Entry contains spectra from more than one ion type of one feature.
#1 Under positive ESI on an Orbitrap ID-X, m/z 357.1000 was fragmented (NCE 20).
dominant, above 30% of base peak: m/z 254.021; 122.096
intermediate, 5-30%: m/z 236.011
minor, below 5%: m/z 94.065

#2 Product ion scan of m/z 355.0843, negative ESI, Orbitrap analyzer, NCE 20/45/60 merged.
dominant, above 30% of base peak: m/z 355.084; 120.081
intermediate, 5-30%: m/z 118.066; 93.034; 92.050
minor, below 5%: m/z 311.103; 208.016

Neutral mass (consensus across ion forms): 356.0927 from 357.1000 as [M+H]+, 356.0916 from 355.0843 as [M-H]-
Question: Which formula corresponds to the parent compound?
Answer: C19H17ClN2O3
Question: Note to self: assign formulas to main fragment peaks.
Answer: from the [M+H]+ precursor, 236.011 C11H7ClNO3+; 122.096 C8H12N+
Question: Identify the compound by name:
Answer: Laquinimod
Question: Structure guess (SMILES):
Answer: CCN(C(=O)c1c(O)c2c(Cl)cccc2n(C)c1=O)c1ccccc1
